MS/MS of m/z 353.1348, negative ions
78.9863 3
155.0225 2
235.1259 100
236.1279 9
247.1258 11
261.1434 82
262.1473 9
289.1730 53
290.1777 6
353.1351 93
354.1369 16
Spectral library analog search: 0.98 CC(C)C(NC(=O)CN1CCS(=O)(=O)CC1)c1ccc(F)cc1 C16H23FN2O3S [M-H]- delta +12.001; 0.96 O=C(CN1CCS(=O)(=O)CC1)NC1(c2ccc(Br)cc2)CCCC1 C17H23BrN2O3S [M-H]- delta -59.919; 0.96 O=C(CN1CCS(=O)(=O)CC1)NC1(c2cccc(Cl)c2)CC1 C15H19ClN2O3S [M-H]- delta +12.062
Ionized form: [M-H]-
Possible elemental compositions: C17H21ClF2N4 (-0.6 ppm), C17H23FN2O3S (+2.1 ppm), C11H24Cl2N8O (-8.3 ppm); 76 CHNOPSFCl formulas within 10 ppm
Deduce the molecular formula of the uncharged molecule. C17H23FN2O3S
What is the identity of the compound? 2-(1,1-dioxo-1lambda6-thiomorpholin-4-yl)-N-[1-(4-fluorophenyl)cyclopentyl]acetamide
Structural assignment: O=C(CN1CCS(=O)(=O)CC1)NC1(c2ccc(F)cc2)CCCC1
MS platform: Bruker timsTOF Pro 2
CE: 20 eV
Collision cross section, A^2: 179.4
